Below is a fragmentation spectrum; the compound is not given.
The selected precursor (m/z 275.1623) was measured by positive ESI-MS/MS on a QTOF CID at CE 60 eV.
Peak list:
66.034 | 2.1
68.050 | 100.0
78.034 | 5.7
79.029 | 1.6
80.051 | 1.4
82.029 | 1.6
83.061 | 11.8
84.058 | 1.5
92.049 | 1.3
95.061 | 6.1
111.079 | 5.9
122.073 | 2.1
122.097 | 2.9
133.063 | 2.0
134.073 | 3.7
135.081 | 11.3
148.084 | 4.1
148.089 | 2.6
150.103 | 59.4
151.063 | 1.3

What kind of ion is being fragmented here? [M+H]+
Enter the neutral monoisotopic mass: 274.1542
Q: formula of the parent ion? C13H19N6O+
Major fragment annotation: 150.103 C8H12N3+, 134.073 C7H8N3+, 95.061 C5H7N2+, 83.061 C4H7N2+, 68.050 C4H6N+
Q: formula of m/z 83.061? C4H7N2+
What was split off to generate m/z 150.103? C5H7N3O
Which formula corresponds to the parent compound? C13H18N6O
Determine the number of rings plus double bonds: 8
Translate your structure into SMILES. CCc1nc2n(n1)CCCC2Nc1nc(C2CC2)no1
